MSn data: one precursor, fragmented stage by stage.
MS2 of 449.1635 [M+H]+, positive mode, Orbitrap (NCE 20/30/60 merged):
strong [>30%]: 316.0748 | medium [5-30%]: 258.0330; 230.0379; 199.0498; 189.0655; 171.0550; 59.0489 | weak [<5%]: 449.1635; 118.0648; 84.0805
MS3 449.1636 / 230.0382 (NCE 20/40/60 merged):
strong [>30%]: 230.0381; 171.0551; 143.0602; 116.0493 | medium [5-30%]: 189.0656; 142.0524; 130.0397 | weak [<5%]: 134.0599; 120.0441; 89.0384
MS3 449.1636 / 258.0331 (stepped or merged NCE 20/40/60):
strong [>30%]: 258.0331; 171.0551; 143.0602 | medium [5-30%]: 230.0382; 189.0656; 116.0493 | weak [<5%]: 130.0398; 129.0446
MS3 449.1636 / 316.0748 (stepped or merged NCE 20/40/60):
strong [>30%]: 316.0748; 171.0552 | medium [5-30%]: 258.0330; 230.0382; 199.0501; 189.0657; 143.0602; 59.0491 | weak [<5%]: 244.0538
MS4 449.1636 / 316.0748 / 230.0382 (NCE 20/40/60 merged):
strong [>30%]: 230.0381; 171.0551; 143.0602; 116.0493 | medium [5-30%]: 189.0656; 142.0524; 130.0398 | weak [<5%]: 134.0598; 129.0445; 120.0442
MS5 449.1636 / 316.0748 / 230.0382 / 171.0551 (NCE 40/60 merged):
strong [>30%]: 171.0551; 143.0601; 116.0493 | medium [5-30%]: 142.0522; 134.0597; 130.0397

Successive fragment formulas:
C24H25N4O3S+, minus C13H17NO2 gives C11H8N3OS+
C24H25N4O3S+, minus C12H17NO gives C12H8N3O2S+
C24H25N4O3S+, minus C9H11N gives C15H14N3O3S+, minus C4H6O2 gives C11H8N3OS+, minus CHNS gives C10H7N2O+
Q: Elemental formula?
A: C24H24N4O3S
Q: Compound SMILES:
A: COCCn1c(SCC(=O)N2CCCc3ccccc32)nc2c([nH]c3ccccc32)c1=O
